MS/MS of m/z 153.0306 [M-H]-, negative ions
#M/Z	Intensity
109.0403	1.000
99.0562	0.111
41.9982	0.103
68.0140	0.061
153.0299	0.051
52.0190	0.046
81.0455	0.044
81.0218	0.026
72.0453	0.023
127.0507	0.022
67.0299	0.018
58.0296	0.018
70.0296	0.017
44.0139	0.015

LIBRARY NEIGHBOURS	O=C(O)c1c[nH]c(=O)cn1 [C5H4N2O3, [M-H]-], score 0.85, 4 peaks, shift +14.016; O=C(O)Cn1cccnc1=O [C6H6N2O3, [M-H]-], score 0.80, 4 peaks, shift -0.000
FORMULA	C6H6N2O3
DIAGNOSTIC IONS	41.9982 = cyanate
SMILES	O=C(O)Cn1cnccc1=O
INSTRUMENT	Orbitrap ID-X, MSn scans merged into one pseudo-MS2
COLLISION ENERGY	stepped or merged NCE 15/20/40/60
